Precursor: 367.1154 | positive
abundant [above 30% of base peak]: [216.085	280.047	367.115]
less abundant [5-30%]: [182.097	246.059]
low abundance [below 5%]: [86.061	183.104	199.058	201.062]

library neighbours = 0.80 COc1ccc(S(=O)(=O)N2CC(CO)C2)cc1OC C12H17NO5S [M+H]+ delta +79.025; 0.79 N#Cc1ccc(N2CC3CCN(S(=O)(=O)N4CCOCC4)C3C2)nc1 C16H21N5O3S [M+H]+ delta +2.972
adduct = [M+H]+
formula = C17H22N2O3S2
neutral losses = C4H9NO (morpholine) to 280.047
rdbe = 8
groups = tertiary amine; aniline nitrogen; sulfonamide; benzene ring; morpholine; thiophene
smiles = Cc1ccc(S(=O)(=O)Nc2cc(CN3CCOCC3)ccc2C)s1
name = 5-methyl-N-{2-methyl-5-[(morpholin-4-yl)methyl]phenyl}thiophene-2-sulfonamide
instrument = Bruker timsTOF Pro 2
collision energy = 20 eV
ccs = 181.7
